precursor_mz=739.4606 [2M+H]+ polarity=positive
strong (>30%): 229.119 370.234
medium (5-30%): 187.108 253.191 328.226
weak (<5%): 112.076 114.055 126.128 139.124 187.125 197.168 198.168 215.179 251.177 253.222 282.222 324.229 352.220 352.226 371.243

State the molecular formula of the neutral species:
C18H31N3O5
Structural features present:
carboxylic acid, amide, tertiary amine, morpholine
Structure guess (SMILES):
CC(=O)N(CC(=O)O)CC1CN(CC(=O)NC2CCC(C)CC2)CCO1
Instrument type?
Bruker timsTOF Pro 2
Energy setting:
60 eV
CCS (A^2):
262.2
